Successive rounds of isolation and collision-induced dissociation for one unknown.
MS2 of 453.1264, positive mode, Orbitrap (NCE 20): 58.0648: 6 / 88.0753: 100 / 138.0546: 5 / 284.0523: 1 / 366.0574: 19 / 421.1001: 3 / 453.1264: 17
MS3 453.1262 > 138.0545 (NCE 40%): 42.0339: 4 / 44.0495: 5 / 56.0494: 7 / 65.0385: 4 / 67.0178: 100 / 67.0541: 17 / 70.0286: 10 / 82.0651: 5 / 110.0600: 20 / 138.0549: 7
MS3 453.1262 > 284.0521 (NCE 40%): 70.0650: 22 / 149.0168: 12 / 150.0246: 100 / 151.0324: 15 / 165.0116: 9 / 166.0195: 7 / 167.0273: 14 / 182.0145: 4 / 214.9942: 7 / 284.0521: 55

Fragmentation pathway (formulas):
C19H25N4O5S2+ -(C12H17N3O3S2)-> C7H8NO2+
C19H25N4O5S2+ -(C8H11NO3)-> C11H14N3O2S2+
Ion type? [M+H]+. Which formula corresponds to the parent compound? C19H24N4O5S2. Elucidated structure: COCCN1CC(C(=O)Nc2nc3ccc(S(=O)(=O)N4CCCC4)cc3s2)CC1=O.
